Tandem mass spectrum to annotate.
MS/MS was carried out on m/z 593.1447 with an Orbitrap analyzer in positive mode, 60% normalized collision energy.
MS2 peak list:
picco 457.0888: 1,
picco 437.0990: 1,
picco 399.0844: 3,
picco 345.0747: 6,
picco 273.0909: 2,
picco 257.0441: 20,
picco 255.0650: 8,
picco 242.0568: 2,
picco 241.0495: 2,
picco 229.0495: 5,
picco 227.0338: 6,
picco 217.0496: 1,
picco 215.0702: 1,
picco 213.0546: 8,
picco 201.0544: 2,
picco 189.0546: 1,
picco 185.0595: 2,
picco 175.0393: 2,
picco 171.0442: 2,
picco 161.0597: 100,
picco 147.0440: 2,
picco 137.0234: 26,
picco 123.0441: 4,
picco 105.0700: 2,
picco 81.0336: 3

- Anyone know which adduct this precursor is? [M+H]+
- Give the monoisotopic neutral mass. 592.1369
- Precursor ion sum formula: C34H25O10+
- What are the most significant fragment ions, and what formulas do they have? 257.0441 C14H9O5+; 161.0597 C10H9O2+; 137.0234 C7H5O3+
- m/z 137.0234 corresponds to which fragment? C7H5O3+
- Single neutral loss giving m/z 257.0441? C20H16O5
- What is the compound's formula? C34H24O10
- Count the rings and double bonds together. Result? 23
- Structural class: Phenylpropanoids and polyketides / 2-arylbenzofuran flavonoids
- Which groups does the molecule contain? ketone; phenol; benzene ring; furan; epoxide
- Can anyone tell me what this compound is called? Mulberrofuran q
- 2D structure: CC12CC(c3ccc(O)cc3O1)C13OC1(c1ccc(O)cc1O)Oc1cc(-c4cc5ccc(O)cc5o4)cc(O)c1C3C2=O
- Reported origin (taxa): Morus alba, Morus mongolica
